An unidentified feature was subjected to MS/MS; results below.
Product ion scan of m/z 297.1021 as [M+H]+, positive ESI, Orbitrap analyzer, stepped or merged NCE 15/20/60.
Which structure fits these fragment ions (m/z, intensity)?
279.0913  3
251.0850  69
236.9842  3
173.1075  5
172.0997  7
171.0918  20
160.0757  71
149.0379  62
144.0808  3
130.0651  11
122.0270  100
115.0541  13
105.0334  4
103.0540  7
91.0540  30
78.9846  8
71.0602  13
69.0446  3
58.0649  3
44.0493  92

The [M+H]+ assignment implies a neutral mass of 297.1021 - 1.0073 = 296.0948 Da.
Q: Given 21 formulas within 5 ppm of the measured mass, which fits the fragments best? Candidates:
C10H10F2N8O +0.9 ppm, 98%
C12H16N4O3S +1.7 ppm, 99%
C9H17FN4O4S -2.1 ppm, 73%
C7H11F3N8O2 -3.0 ppm, 84%
C8H15F2N6O2P -4.7 ppm, 84%
Discriminating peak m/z 78.9846: C12H16N4O3S explains as CH3O2S+; C10H10F2N8O has no candidate.
The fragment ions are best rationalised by C12H16N4O3S (delta +1.7 ppm, RDBE 7).
Explaining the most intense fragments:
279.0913 C12H15N4O2S+, loss of water (H2O)
171.0918 C11H11N2+, loss of CH6N2O3S
122.0270 C3H8NO2S+, loss of C9H9N3O
105.0334 C7H5O+, loss of C5H12N4O2S
91.0540 C7H7+, loss of C5H10N4O3S; benzyl/tropylium
78.9846 CH3O2S+, loss of C11H14N4O
44.0493 C2H6N+, loss of C10H11N3O3S
Conclusion: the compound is CS(=O)(=O)NCCn1cc(C(O)c2ccccc2)nn1, formula C12H16N4O3S.
